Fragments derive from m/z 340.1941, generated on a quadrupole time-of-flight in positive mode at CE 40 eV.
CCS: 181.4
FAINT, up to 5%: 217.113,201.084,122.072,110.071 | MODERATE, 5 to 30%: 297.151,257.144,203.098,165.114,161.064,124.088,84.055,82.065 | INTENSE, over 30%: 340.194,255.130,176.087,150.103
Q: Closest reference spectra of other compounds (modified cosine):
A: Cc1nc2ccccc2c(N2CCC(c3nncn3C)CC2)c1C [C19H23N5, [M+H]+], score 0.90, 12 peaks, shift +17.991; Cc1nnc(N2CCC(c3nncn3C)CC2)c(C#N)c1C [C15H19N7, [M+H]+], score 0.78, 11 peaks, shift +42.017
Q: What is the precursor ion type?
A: [M+H]+
Q: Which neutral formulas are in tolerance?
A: C19H22FN5 (+2.7 ppm), C13H24F3N5O2 (-4.1 ppm), C16H28F3NOS (+7.2 ppm), C16H26FN5S (-7.3 ppm); 29 CHNOPSFCl formulas within 10 ppm
Q: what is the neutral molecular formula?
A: C19H22FN5
Q: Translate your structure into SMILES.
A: Cc1nc2ccc(F)cc2c(N2CCC(c3nncn3C)CC2)c1C
